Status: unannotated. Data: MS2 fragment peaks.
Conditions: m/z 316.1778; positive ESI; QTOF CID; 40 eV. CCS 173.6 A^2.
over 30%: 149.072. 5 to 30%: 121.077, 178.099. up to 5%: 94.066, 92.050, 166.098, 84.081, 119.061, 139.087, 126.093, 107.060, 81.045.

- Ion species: [M+H]+
- MolecularFormula: C16H21N5O2
- Identify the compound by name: 4-(dimethylamino)-N-{[(2S,3R)-2-(1H-pyrazol-4-yl)oxolan-3-yl]methyl}pyridine-3-carboxamide
- Structure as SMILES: C1(c2cn[nH]c2)OCCC1CNC(=O)c1cnccc1N(C)C
